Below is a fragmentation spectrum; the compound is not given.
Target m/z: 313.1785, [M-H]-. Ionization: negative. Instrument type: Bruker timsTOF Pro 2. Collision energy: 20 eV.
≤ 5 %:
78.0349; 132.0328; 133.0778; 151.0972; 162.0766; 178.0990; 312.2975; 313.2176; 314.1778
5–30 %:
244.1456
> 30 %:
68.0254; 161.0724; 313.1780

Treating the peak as [M-H]- leaves a neutral of 313.1785 + 1.0073 = 314.1858 Da.
At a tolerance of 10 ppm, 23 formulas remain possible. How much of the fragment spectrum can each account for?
C16H22N6O +0.9 ppm, 98%
C13H23FN6O2 -2.8 ppm, 98%
C11H22F4N6 +5.0 ppm, 90%
C16H27FN2OS +9.4 ppm, 87%
C13H26N6OS -9.9 ppm, 87%
Coverage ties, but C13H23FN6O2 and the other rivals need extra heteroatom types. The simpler C16H22N6O is right (+0.9 ppm; RDBE 9).
How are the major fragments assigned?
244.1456 C14H18N3O-, loss of C2H3N3
161.0724 C9H9N2O-, loss of C7H12N4
132.0328 C5H2N5-, loss of C11H19NO
78.0349 C5H4N-, loss of C11H17N5O
68.0254 C2H2N3-, loss of C14H19N3O
Identified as N-[1-(pyridin-4-yl)propyl]-3-(1H-1,2,4-triazol-1-yl)piperidine-1-carboxamide (C16H22N6O); SMILES: CCC(NC(=O)N1CCCC(n2cncn2)C1)c1ccncc1
